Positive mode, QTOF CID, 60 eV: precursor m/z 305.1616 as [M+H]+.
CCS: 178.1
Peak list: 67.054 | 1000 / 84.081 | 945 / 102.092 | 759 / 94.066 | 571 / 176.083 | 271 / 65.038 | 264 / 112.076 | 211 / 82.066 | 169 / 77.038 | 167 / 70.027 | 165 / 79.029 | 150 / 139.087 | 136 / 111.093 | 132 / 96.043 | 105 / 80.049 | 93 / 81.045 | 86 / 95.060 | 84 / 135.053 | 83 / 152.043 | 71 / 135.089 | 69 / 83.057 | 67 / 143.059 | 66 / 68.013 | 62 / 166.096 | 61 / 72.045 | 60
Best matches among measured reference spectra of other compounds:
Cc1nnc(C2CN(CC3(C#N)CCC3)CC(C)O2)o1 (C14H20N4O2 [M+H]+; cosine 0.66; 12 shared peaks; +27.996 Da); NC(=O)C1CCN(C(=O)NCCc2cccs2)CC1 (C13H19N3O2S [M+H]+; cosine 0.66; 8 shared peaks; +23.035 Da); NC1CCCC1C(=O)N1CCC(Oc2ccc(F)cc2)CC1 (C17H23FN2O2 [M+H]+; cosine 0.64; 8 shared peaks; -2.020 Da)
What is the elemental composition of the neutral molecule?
C15H20N4O3
Enter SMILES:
CC1CN(C(=O)Cc2noc(C3(C#N)CCCC3)n2)CCO1
